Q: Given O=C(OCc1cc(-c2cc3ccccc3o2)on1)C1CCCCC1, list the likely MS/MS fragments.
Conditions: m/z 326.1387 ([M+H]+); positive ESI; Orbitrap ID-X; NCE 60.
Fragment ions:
55.0540   75% = C4H7+; 83.0851   100% = C6H11+; 105.0693   4%; 115.0538   8%; 145.0281   4%; 147.0661   6%; 170.0598   9% = C11H8NO+
